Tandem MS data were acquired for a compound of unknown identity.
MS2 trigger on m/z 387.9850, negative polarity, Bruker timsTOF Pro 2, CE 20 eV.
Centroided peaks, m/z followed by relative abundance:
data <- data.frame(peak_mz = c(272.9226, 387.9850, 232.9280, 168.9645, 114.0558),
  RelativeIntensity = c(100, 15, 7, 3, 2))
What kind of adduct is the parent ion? [M-H]-. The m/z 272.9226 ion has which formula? C9H6BrO3S-. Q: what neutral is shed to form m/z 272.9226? C5H9NO2. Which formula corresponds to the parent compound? C14H16BrNO5S. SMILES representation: O=C(O)C1CCCN1C(=O)CS(=O)(=O)Cc1ccc(Br)cc1. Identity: (2R)-1-{2-[(4-bromophenyl)methanesulfonyl]acetyl}pyrrolidine-2-carboxylic acid.
